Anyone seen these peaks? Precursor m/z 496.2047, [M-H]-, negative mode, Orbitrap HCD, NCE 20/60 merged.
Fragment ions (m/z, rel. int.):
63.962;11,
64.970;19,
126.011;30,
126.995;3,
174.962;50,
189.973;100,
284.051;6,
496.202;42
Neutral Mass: 497.2115
Precursor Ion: C24H35ClN3O4S-
Fragments: 189.973 C6H5ClNO2S-, 174.962 C6H4ClO2S-, 64.970 HO2S-
Formula: C24H36ClN3O4S
Rdbe: 8
Groups: amide; sulfonamide; benzene ring; piperidine; aryl chloride
Smiles: Clc1ccc(S(=O)(=O)NCC2CCC(C(=O)NC(C(=O)N3CCCCC3)C(C)C)CC2)cc1
